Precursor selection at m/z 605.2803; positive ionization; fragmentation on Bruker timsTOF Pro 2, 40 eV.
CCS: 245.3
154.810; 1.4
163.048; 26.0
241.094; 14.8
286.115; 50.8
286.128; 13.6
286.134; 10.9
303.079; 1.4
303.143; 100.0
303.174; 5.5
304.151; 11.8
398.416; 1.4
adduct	[2M+H]+
formula	C13H17F3N4O
